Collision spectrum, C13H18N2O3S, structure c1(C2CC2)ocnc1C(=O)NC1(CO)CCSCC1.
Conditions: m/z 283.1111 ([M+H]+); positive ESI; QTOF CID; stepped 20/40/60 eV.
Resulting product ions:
> 136.040,1.000 = C7H6NO2+
> 153.067,0.612 = C7H9N2O2+
> 108.045,0.264 = C6H6NO+
> 131.053,0.130 = C6H11OS+
> 283.112,0.112 = C13H19N2O3S+
> 113.043,0.088 = C6H9S+
> 80.051,0.080
> 79.056,0.072 = C6H7+
